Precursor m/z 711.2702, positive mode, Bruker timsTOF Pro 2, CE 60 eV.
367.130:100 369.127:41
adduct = [2M+Na]+
formula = C18H21ClN4O
